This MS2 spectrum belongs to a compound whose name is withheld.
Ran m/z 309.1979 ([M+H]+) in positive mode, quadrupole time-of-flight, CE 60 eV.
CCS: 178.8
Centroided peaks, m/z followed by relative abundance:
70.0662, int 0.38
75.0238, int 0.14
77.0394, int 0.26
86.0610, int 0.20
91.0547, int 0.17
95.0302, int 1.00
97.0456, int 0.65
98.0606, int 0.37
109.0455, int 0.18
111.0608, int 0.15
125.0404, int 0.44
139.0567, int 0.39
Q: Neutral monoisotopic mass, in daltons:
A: 308.1900
Q: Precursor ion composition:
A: C17H26FN2O2+
Q: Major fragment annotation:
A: 139.0567 C8H8FO+; 125.0404 C7H6FO+; 109.0455 C7H6F+; 98.0606 C5H8NO+; 97.0456 C6H6F+; 95.0302 C6H4F+; 86.0610 C4H8NO+; 70.0662 C4H8N+
Q: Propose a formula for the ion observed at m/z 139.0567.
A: C8H8FO+
Q: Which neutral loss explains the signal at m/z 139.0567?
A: C9H18N2O
Q: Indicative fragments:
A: 109.0455 = fluorobenzyl; 70.0662 = pyrrolinium (proline/pyrrolidine immonium)
Q: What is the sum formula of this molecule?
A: C17H25FN2O2
Q: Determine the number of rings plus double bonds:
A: 6
Q: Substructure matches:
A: amide; secondary amine; benzene ring; pyrrolidine; aryl fluoride
Q: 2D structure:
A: c1cccc(OCC(NC(=O)C2CCNC2)C(C)(C)C)c1F
